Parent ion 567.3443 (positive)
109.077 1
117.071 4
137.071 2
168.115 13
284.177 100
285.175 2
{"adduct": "[2M+H]+", "neutral_mass": "283.1685", "formula": "C17H21N3O", "smiles": "Cc1n[nH]c(C)c1CC(=O)N(C)C1CCc2ccccc21", "name": "N-(2,3-dihydro-1H-inden-1-yl)-2-(3,5-dimethyl-1H-pyrazol-4-yl)-N-methylacetamide", "instrument": "Bruker timsTOF Pro 2", "collision_energy": "40 eV", "ccs": "253.3"}
